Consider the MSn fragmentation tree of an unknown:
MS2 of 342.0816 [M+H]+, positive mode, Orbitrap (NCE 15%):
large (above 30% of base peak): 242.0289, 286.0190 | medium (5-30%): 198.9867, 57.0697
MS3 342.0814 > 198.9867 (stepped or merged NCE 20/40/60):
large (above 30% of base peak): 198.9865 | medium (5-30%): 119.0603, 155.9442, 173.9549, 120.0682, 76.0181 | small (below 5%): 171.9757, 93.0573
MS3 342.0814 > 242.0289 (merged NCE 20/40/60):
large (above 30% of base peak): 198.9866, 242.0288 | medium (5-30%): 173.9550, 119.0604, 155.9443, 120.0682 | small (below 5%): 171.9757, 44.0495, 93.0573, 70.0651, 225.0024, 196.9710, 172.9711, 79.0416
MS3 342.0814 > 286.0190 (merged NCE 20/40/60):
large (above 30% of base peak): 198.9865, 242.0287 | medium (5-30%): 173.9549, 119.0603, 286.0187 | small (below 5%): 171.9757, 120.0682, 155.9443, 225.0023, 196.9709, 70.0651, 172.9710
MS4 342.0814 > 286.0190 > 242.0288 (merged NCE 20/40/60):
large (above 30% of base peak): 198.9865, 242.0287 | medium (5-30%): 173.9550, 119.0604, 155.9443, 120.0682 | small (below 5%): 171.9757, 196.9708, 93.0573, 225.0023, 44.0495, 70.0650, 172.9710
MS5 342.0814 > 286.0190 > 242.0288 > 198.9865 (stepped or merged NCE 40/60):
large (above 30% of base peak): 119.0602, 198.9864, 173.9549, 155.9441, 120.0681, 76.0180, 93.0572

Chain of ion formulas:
C14H21BrN3O2+ -(C7H13NO2)-> C7H8BrN2+
C14H21BrN3O2+ -(C5H8O2)-> C9H13BrN3+
C14H21BrN3O2+ -(C4H8)-> C10H13BrN3O2+ -(CO2)-> C9H13BrN3+ -(C2H5N)-> C7H8BrN2+
Q: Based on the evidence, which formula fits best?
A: C14H20BrN3O2
Q: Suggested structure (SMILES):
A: CC(C)(C)OC(=O)N1CCN(c2ccc(Br)cn2)CC1
